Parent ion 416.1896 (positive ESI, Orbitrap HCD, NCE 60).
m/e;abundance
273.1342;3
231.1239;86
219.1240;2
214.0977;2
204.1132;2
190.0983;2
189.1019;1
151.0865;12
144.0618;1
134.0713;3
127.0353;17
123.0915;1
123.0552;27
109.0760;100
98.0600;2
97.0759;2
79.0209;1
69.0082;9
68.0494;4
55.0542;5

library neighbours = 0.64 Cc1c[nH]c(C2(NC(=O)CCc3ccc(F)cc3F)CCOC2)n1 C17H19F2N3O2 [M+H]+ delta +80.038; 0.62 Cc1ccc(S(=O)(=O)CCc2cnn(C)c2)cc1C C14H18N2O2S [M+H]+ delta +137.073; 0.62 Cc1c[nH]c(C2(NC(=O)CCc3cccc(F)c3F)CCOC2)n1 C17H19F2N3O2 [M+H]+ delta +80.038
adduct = [M+H]+
formula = C21H23F2N5O2
fragments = 231.1239 C12H15N4O+; 151.0865 C8H11N2O+; 127.0353 C7H5F2+; 123.0552 C6H7N2O+; 109.0760 C6H9N2+
smiles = Cc1nn(-c2nc(=O)c(C)c(C)[nH]2)c(C)c1CCC(=O)NCc1c(F)cccc1F
